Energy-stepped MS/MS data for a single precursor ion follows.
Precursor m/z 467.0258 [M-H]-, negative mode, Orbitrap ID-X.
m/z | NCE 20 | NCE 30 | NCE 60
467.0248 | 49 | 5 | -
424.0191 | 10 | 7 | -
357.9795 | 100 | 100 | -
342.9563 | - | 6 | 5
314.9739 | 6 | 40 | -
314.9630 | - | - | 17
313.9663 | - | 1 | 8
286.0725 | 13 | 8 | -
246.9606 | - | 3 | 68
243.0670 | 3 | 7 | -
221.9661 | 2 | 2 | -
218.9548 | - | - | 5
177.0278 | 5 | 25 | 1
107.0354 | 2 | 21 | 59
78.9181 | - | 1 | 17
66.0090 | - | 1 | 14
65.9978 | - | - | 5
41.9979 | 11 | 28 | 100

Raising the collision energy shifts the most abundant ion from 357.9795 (C13H7BrN6O2-) to 41.9979 (CNO-).
FRAGMENTS	357.9795 C13H7BrN6O2-; 78.9181 Br-; 41.9979 CNO-
FORMULA	C20H14BrFN6O2
SMILES	Cn1c(=O)[nH]c(=O)c2c1n1c(-c3ccc(Br)cc3)nnc1n2Cc1ccc(F)cc1
